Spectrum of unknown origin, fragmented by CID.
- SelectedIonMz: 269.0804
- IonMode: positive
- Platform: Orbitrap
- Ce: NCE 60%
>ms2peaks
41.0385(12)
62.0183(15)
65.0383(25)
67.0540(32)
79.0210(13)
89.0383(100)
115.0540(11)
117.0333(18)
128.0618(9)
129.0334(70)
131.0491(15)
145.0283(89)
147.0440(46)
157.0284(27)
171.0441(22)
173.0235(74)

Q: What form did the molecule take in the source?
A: [M+H-H2O]+
Q: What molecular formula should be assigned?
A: C16H14O5
Q: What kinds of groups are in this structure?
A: benzene ring, furan, epoxide
Q: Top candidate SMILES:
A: o1ccc2cc3ccc(=O)oc3c(OCC3OC3(C)C)c12
Q: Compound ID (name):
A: Heraclenin
Q: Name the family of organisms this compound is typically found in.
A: Apiaceae
